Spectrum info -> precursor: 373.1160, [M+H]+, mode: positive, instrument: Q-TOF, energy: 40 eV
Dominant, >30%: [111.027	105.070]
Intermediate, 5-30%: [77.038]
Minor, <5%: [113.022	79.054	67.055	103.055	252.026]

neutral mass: 372.1079
candidate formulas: C11H18F2N4O8 (-1.5 ppm), C18H20N4OS2 (+2.3 ppm), C12H22FN2O8P (-2.8 ppm); 129 CHNOPSFCl formulas within 10 ppm
formula: C18H20N4OS2
diagnostic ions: 77.038 = phenyl
smiles: O=C(CSc1nncn1CCc1cccs1)NCc1ccccc1C
name: N-[(2-methylphenyl)methyl]-2-({4-[2-(thiophen-2-yl)ethyl]-4H-1,2,4-triazol-3-yl}sulfanyl)acetamide
